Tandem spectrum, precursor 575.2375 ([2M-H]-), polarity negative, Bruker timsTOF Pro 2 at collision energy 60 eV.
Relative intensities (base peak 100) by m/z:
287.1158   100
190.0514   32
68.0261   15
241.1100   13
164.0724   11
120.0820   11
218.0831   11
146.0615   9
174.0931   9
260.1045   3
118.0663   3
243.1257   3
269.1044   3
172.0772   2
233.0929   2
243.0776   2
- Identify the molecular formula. C14H16N4O3
- Write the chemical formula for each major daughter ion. 287.1158 C14H15N4O3-; 241.1100 C13H13N4O-; 190.0514 C10H8NO3-; 164.0724 C9H10NO2-; 68.0261 C2H2N3-
- Elucidated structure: CC(C(=O)Nc1cccc(CCC(=O)O)c1)n1cncn1
